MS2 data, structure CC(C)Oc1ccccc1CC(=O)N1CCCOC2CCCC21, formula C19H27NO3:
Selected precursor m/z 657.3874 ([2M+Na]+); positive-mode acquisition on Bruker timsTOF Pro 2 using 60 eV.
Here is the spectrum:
	162.0882 , 8 <C8H13NNaO+>
	180.0974 , 4
	298.1379 , 5
	340.1862 , 100 <C19H27NNaO3+>
Collision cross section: 252.2
